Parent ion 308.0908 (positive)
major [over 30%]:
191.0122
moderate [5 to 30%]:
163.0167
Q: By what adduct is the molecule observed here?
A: [M+H]+
Q: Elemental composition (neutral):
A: C13H13F4NO3
Q: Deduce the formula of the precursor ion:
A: C13H14F4NO3+
Q: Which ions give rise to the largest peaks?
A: 163.0167 C7H3F4+
Q: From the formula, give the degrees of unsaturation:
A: 6
Q: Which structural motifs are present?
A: carboxylic acid; amide; benzene ring; trifluoromethyl; aryl fluoride
Q: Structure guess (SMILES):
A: CC(C)C(NC(=O)c1cccc(C(F)(F)F)c1F)C(=O)O
Q: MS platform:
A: Bruker timsTOF Pro 2
Q: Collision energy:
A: 40 eV
Q: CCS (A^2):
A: 161.2
